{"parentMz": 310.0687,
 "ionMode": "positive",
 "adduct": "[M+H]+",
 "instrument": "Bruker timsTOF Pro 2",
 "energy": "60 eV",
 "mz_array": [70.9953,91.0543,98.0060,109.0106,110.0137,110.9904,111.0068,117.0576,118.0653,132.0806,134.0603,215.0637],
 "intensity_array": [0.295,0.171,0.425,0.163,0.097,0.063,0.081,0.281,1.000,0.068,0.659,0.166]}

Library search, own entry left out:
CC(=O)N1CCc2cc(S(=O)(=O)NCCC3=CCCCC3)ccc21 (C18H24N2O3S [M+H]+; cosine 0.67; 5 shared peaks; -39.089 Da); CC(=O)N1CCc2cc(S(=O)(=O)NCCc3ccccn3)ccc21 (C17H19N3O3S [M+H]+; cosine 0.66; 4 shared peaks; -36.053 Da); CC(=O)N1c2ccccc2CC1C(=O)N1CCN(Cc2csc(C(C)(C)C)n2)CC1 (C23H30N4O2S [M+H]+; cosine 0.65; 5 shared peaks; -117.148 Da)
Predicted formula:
C13H15N3O2S2
Which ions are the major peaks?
215.0637 C12H11N2S+; 132.0806 C9H10N+; 118.0653 C8H8N+; 117.0576 C8H7N+; 110.9904 C5H3OS+; 109.0106 C6H5S+; 98.0060 C4H4NS+; 91.0543 C7H7+
Suggested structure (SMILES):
CNS(=O)(=O)c1ccc2c(c1)CCN2Cc1cscn1
Name:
N-methyl-1-[(1,3-thiazol-4-yl)methyl]-2,3-dihydro-1H-indole-5-sulfonamide
